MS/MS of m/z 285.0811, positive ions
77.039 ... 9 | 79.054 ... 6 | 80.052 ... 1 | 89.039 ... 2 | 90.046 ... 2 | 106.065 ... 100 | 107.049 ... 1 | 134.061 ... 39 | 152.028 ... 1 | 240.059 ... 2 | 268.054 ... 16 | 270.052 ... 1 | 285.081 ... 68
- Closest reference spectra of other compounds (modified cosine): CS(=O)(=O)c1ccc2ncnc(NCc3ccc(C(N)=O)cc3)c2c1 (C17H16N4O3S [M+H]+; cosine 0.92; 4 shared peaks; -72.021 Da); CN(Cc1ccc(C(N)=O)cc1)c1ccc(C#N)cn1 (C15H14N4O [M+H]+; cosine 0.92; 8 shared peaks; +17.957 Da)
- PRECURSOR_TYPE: [M+H]+
- What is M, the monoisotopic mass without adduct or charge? 284.0732
- Which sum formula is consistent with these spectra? C14H12N4OS
- Product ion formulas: 268.054 C14H10N3OS+; 134.061 C8H8NO+; 106.065 C7H8N+
- Which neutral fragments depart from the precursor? H3N (ammonia) to 268.054
- Diagnostic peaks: 77.039 = phenyl
- What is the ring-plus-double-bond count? 11
- Key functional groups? amide, benzene ring, thiophene, pyrimidine
- Structure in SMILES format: NC(=O)c1ccc(CNc2ncnc3sccc23)cc1
- MS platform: Bruker timsTOF Pro 2
- Energy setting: stepped 20/40/60 eV
- Collision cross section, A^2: 172.1
